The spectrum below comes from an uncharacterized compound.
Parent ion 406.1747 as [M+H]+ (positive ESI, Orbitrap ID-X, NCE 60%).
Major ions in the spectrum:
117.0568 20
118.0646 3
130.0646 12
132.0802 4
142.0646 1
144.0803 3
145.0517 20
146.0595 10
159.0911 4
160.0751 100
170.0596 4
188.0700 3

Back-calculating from [M+H]+, 406.1747 - 1.0073 yields a neutral mass of 405.1674 Da.
Candidates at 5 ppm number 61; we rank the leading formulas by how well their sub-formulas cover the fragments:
C16H20FN9O3 +0.3 ppm, 100%
C17H24N7O3P -1.0 ppm, 100%
C19H19N9O2 +3.1 ppm, 100%
C23H23N3O4 -3.5 ppm, 100%
C19H19N9O2 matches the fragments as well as C23H23N3O4; still, the formula is C23H23N3O4 (-3.5 ppm, RDBE 14).
My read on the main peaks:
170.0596 C11H8NO+, loss of C12H16N2O3
160.0751 C10H10NO+, loss of C13H14N2O3
159.0911 C10H11N2+, loss of C13H13NO4; tryptophan immonium
146.0595 C9H8NO+, loss of C14H16N2O3
145.0517 C9H7NO+, loss of C14H17N2O3
132.0802 C9H10N+, loss of C14H14N2O4
130.0646 C9H8N+, loss of C14H16N2O4; indolylmethyl (quinolinium)
118.0646 C8H8N+, loss of C15H16N2O4
117.0568 C8H7N+, loss of C15H17N2O4
Formula C23H23N3O4 - structure COc1ccc2c(ccn2CCC(=O)NC(Cc2c[nH]c3ccccc23)C(=O)O)c1.
Compound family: Organic acids and derivatives / Carboxylic acids and derivatives
